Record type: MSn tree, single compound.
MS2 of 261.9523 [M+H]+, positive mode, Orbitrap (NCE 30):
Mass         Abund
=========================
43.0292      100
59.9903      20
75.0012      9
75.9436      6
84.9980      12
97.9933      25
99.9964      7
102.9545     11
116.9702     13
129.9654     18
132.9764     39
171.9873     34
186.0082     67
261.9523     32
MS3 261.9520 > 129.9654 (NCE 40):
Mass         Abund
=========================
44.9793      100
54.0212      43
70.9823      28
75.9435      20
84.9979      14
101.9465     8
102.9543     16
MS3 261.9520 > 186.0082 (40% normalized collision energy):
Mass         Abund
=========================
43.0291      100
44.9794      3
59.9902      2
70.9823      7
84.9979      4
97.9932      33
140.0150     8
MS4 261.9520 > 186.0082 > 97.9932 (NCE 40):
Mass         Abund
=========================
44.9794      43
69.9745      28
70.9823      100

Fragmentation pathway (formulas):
C5H4N5O2S3+ -(C2H2N3O2S)-> C3H2N2S2+
Best-fit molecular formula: C5H3N5O2S3
Is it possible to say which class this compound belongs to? Organosulfur compounds > Thioethers > Aryl thioethers
Structural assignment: [O-][N+](=O)c1cnc(Sc2nnc(N)s2)s1
